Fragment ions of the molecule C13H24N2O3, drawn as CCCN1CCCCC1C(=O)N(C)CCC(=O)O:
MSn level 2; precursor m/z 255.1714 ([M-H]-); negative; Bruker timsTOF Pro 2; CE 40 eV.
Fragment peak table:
DOMINANT at m/z 183.150.
INTERMEDIATE at m/z 141.101, 139.086.
MINOR at m/z 102.057.
